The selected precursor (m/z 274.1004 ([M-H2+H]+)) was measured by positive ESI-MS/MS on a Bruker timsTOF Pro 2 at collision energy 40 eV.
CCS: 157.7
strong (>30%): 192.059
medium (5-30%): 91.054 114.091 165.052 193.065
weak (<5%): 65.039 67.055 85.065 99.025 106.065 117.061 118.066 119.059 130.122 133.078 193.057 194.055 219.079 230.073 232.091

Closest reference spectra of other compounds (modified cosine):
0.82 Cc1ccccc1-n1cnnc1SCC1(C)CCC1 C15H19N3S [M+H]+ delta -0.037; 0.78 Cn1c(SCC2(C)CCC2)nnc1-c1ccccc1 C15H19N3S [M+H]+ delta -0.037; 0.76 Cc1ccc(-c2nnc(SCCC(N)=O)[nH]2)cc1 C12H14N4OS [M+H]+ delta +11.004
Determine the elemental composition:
C14H17N3OS
MS2 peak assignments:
192.059 C9H10N3S+; 91.054 C7H7+; 85.065 C5H9O+
What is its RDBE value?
8
Can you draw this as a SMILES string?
Cc1ccccc1-n1cnnc1SCC1CCCO1
